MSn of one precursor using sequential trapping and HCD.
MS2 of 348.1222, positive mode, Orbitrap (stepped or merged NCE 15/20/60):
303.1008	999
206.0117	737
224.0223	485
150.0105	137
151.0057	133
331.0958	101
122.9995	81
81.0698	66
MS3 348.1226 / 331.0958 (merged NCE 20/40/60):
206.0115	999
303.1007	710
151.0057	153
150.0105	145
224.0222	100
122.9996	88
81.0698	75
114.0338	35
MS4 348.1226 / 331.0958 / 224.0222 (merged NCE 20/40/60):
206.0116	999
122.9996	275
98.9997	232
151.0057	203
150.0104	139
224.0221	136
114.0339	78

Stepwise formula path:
C16H19ClN5O2+, minus H3N gives C16H16ClN4O2+
{"adduct": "[M+H]+", "formula": "C16H18ClN5O2", "smiles": "NC(=O)C1(NC(=O)c2cnn(-c3ccc(Cl)cc3)n2)CCCCC1"}
